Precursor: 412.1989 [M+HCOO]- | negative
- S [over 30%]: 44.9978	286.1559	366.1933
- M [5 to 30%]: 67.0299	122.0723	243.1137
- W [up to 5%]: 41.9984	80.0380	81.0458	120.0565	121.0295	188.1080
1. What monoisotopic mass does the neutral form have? 367.2008
2. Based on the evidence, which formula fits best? C20H25N5O2
3. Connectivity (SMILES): O=C(NCc1ccc(C(=O)N2CCCCC2)cc1)N1CCn2cncc2C1
4. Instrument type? Orbitrap ID-X, MSn scans merged into one pseudo-MS2
5. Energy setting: NCE 15/20/40/60 merged
